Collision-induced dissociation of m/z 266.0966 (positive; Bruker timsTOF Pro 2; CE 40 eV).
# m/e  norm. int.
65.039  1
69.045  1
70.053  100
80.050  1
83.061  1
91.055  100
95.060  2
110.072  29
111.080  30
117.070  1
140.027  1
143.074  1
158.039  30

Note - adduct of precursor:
[M+H]+
Calculate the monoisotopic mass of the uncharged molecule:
265.0885
Is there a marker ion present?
91.055 = benzyl/tropylium
State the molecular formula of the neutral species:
C12H15N3O2S
Detected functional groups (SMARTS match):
aniline nitrogen, sulfonamide, benzene ring, pyrazole
Proposed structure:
Cc1n[nH]c(C)c1NS(=O)(=O)Cc1ccccc1
